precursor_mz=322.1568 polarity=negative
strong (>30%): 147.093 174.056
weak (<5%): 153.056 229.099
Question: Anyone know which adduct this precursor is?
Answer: [M-H]-
Question: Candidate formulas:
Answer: C19H21N3O2 (+2.2 ppm), C17H26NO3P (-3.0 ppm), C18H26ClNO2 (-3.5 ppm), C16H25ClF3N (+4.1 ppm); 16 CHNOPSFCl formulas within 5 ppm
Question: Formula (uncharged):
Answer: C19H21N3O2
Question: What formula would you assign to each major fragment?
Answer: 229.099 C13H13N2O2-, 174.056 C10H8NO2-, 147.093 C9H11N2-
Question: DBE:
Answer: 11
Question: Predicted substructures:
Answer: amide, benzene ring
Question: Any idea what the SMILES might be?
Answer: CC(=NNC(=O)CCC(=O)Nc1ccccc1)c1ccc(C)cc1
Question: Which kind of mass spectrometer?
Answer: Orbitrap ID-X
Question: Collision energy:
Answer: NCE 20%
